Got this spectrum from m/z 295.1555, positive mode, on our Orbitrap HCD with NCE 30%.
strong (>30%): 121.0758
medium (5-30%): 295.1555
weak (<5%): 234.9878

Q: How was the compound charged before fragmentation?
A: [M+H]+
Q: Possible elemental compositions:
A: C17H18N4O (+0.6 ppm), C13H23FO6 (+1.2 ppm), C12H18F4N4 (+5.0 ppm); 9 CHNOPSFCl formulas within 5 ppm
Q: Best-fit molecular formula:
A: C17H18N4O
Q: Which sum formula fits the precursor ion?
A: C17H19N4O+
Q: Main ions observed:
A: 121.0758 C7H9N2+
Q: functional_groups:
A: amide; benzene ring; indole; imidazole
Q: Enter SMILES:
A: c1cccc2ccn(CC(=O)NC3CCn4ccnc4C3)c12
